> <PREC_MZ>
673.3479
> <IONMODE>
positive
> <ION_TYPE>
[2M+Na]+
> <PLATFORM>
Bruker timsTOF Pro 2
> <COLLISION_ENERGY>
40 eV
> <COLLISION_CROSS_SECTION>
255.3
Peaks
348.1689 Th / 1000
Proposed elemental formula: C19H23N3O2. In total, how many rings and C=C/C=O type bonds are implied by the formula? 10.
